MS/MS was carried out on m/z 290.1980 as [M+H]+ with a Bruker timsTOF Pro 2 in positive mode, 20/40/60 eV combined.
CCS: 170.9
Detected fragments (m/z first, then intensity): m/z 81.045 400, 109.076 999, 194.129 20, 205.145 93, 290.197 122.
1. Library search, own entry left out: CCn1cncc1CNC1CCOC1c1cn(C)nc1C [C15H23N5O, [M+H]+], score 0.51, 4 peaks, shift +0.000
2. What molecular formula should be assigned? C15H23N5O
3. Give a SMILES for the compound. CCn1cc(CNC2CCOC2c2cnn(C)c2C)cn1
